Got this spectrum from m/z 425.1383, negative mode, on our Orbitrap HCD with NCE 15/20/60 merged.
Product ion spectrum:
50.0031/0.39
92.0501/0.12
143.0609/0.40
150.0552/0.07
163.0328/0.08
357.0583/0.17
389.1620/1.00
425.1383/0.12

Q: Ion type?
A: [M+Cl]-
Q: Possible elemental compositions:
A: C22H22N4O3 (-0.7 ppm), C14H24ClFN8O2 (-1.5 ppm), C17H30F4OS2 (+3.8 ppm), C16H27ClN4O5 (+4.9 ppm), C20H27N2O4P (-5.0 ppm); 55 CHNOPSFCl formulas within 5 ppm
Q: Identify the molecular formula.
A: C22H22N4O3
Q: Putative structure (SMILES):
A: c1(C(=O)N2CCOCC2)cccc(NC(=O)c2cnn(-c3ccccc3)c2)c1C
